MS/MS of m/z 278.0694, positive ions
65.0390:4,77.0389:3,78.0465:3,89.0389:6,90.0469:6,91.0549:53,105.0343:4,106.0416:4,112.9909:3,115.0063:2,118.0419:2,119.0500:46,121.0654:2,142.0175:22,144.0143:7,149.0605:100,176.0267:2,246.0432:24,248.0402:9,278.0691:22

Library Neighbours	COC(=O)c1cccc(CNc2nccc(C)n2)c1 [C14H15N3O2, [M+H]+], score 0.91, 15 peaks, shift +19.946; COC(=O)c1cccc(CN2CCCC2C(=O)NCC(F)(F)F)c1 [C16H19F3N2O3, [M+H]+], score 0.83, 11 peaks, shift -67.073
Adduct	[M+H]+
Formula	C13H12ClN3O2
Fragments	246.0432 C12H9ClN3O+; 149.0605 C9H9O2+; 142.0175 C5H5ClN3+; 119.0500 C8H7O+; 105.0343 C7H5O+; 91.0549 C7H7+; 90.0469 C7H6+; 89.0389 C7H5+
Smiles	COC(=O)c1cccc(CNc2ncc(Cl)cn2)c1
Instrument	Bruker timsTOF Pro 2
Collision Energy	20/40/60 eV combined
Ccs	162.3
